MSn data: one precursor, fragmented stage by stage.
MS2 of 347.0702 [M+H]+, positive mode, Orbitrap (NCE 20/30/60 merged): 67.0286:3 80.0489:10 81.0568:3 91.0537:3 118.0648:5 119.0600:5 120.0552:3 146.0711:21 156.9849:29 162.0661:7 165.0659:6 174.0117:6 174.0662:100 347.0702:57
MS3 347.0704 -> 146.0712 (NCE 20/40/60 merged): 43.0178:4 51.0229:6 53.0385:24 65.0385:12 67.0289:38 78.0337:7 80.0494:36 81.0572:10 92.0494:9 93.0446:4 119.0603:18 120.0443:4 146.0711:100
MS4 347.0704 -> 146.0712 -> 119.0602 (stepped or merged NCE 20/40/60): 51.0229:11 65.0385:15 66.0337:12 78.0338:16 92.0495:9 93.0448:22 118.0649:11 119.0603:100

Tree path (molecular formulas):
C16H13ClFN4O2+ -(C8H5ClFNO2)-> C8H8N3+ -(CHN)-> C7H7N2+
What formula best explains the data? C16H12ClFN4O2. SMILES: c1(F)ccc(Cl)c(C(=O)N2CCc3nc4cc[nH]n4c(=O)c3C2)c1.
